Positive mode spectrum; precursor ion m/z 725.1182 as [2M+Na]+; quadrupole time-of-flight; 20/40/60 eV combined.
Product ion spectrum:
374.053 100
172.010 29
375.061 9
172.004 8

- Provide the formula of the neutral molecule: C16H12F3N3OS
- Which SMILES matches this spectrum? c1(F)c(F)ccc(NC(=O)C(C)Sc2ncc3ccccn23)c1F
